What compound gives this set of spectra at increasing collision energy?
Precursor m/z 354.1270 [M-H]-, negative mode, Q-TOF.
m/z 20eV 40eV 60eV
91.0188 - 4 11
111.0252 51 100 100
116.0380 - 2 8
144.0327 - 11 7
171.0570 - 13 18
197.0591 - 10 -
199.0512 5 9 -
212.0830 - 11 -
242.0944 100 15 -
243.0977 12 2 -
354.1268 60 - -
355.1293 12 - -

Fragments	212.0830 C12H10N3O-; 171.0570 C10H7N2O-; 144.0327 C8H4N2O-; 111.0252 C6H4FO-; 91.0188 C6H3O-
Formula	C19H18FN3O3
Smiles	O=C(CCc1nc2ccccc2c(=O)[nH]1)NCCOc1ccccc1F
Name	N-[2-(2-fluorophenoxy)ethyl]-3-(4-oxo-3,4-dihydroquinazolin-2-yl)propanamide
